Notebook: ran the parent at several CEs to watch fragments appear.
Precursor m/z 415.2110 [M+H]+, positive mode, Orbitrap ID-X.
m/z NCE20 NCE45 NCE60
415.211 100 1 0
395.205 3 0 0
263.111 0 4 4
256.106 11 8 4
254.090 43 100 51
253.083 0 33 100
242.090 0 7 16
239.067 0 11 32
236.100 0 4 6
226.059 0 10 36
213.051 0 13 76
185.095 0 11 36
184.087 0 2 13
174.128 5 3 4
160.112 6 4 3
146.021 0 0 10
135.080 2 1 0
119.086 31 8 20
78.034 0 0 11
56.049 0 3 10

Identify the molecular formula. C23H25F3N4. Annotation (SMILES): FC(F)(F)c1c(CN2CCC(c3ccccc3)CC2)ccn2c(CC3CC3)nnc12.
